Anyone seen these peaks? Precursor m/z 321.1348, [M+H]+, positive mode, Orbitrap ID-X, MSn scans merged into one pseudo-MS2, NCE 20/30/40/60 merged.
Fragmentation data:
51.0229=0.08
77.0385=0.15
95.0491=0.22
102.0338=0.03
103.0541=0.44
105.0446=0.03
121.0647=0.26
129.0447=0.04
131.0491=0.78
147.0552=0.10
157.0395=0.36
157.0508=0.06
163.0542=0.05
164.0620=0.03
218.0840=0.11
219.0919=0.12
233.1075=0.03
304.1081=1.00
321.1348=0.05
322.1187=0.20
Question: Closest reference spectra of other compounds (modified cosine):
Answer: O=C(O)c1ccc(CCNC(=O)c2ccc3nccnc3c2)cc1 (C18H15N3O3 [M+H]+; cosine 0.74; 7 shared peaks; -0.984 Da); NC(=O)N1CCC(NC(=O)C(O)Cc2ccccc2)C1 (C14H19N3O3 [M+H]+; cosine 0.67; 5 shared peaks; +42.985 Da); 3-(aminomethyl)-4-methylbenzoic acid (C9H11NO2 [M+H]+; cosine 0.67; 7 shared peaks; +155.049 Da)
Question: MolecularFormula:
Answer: C18H16N4O2
Question: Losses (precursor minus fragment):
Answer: H3N (ammonia) to 304.1081
Question: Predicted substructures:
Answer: amide, benzene ring
Question: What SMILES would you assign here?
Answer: NC(=O)c1cccc(CCNC(=O)c2ccc3nccnc3c2)c1
